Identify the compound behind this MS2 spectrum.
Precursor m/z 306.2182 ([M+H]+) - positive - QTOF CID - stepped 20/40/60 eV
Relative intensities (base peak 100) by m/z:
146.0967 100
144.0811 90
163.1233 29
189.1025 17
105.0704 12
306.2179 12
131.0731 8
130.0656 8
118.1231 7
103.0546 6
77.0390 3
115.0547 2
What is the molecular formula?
C17H27N3O2
Which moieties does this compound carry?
alcohol; tertiary amine; urea; benzene ring
SMILES:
N(C(=O)NC(CCC)CCO)C1CN(C)Cc2ccccc21
